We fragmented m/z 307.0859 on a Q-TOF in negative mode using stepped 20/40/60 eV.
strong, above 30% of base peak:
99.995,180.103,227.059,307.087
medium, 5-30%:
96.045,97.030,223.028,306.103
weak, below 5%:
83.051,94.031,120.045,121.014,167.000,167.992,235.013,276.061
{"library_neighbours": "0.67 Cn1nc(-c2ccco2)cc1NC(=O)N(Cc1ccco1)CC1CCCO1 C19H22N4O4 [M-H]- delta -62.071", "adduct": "[M-H]-", "formula": "C15H17ClN2O3", "fragments": "227.059 C10H12ClN2O2-, 180.103 C10H14NO2-, 99.995 C4H3ClN-", "groups": "amide, furan, aryl chloride", "smiles": "O=C(c1cc(Cl)c[nH]1)N(Cc1ccco1)CC1CCCO1"}
